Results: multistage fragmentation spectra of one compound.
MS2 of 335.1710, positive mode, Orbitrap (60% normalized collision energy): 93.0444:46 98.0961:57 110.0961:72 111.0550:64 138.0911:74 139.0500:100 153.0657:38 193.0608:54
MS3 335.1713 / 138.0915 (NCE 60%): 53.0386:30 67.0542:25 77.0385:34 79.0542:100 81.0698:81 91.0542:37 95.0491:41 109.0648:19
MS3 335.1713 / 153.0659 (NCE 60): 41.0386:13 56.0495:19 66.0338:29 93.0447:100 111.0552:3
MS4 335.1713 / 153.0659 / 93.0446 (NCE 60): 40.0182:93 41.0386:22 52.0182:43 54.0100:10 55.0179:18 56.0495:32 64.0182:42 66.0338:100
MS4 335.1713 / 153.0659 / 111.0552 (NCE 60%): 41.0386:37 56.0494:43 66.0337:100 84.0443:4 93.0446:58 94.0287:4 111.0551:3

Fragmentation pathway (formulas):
C16H23N4O4+, minus C8H11N3O3 gives C8H12NO+
C16H23N4O4+, minus C9H14N2O2 gives C7H9N2O2+, minus C2H4O2 gives C5H5N2+
C16H23N4O4+, minus C9H14N2O2 gives C7H9N2O2+, minus C2H2O gives C5H7N2O+
Which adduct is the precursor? [M+H]+
Give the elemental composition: C16H22N4O4
Give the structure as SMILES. COC(=O)c1cccc(NC(=O)CNC2(C(N)=O)CCCCC2)n1
